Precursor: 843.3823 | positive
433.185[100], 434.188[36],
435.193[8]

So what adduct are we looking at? [2M+Na]+. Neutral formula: C22H26N4O4. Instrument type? Bruker timsTOF Pro 2. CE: 20 eV. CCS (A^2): 269.6.
